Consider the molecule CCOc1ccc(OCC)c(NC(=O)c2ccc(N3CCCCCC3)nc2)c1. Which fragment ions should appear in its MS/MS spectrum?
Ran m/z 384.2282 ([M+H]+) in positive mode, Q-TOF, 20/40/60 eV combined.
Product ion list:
98.0966 2
121.0400 5
133.0401 10
176.1309 2
203.1186 96
326.1505 62
355.1893 6
384.2288 100
